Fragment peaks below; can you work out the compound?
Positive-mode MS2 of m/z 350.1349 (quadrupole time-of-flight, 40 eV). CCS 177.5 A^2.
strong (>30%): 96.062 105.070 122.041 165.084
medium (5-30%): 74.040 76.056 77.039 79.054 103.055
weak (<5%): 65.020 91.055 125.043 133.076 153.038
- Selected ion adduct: [M+H]+
- Formula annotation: C14H21F2N3O3S
- Structure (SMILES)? Cc1ccc(C)c(S(=O)(=O)NCCNC(=O)N(C)CC(F)F)c1
